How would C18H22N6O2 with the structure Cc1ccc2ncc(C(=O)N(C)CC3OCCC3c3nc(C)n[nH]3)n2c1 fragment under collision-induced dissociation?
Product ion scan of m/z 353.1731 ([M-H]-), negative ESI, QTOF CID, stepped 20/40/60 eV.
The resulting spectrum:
131.0615 = 100% / 134.0731 = 26% / 188.0831 = 20% / 353.1739 = 75%
CCS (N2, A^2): 182.5
